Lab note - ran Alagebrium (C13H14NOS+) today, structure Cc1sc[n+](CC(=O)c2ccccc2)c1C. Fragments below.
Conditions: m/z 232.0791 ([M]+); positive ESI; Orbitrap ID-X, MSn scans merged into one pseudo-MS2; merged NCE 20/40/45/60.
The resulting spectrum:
Weak [below 5%]: 42.0338,51.0229,63.0228,86.0182,105.0332 [C7H5O+],114.0369 [C5H8NS+],119.0488 [C8H7O+] | Medium [5-30%]: 65.0384,68.0492,127.0447 [C6H9NS+] | Strong [above 30% of base peak]: 91.0539 [C7H7+],232.0790 [C13H14NOS+]
